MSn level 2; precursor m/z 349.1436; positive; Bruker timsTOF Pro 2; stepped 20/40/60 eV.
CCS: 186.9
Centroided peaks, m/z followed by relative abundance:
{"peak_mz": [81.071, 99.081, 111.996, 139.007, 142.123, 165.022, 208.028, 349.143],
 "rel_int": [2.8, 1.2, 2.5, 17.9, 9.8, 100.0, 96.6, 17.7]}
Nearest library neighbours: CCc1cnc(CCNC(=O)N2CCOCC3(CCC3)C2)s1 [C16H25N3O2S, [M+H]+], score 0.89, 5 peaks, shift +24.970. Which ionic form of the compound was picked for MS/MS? [M+H]+. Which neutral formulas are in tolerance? C17H21ClN4O2 (+2.9 ppm), C9H26Cl2N8S (-4.3 ppm), C19H24O4S (-9.2 ppm); 82 CHNOPSFCl formulas within 10 ppm. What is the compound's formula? C17H21ClN4O2. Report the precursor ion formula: C17H22ClN4O2+. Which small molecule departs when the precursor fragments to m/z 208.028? C8H15NO. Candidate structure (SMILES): O=C(NCc1cn2cc(Cl)ccc2n1)N1CCOC2(CCCC2)C1.
